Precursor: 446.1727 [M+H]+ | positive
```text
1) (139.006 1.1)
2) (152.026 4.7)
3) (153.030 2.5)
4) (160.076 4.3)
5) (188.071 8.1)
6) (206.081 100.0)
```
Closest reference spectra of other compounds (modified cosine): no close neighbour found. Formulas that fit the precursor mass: C24H28ClNO5 (-0.4 ppm), C10H24F5N9O3S (+2.5 ppm), C19H37Cl2NO2S2 (+2.6 ppm), C17H26Cl2FN9 (-4.0 ppm); 98 CHNOPSFCl formulas within 5 ppm. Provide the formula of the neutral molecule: C24H28ClNO5. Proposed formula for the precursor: C24H29ClNO5+. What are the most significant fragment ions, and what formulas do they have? 206.081 C11H12NO3+; 188.071 C11H10NO2+; 160.076 C10H10NO+. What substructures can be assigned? ester, ketone, phenol, methoxy, benzene ring, aryl chloride. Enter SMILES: COc1cc(C2C(C(=O)OC3CCCCC3)=C(C)NC3=C2C(=O)CCC3)cc(Cl)c1O. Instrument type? Orbitrap ID-X. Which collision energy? NCE 60.
